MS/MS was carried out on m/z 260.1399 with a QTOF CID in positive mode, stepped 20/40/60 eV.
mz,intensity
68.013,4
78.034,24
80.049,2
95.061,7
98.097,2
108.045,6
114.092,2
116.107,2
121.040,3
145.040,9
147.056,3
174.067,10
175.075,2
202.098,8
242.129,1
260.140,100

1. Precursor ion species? [M+H]+
2. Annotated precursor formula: C14H18N3O2+
3. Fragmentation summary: 174.067 C9H8N3O+; 145.040 C8H5N2O+; 78.034 C5H4N+
4. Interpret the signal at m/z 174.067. C9H8N3O+
5. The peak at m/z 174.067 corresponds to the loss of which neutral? C5H10O
6. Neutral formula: C14H17N3O2
7. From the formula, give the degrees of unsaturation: 8
8. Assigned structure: CC1CN(c2cc(=O)n3ccccc3n2)CC(C)O1
